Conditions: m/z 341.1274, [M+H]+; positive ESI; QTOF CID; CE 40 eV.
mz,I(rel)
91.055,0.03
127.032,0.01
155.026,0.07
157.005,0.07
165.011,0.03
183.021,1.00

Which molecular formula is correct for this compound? C16H21ClN2O4
Deduced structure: COCC1(C(N)=O)CCCN1Cc1cc(Cl)c2c(c1)OCCO2
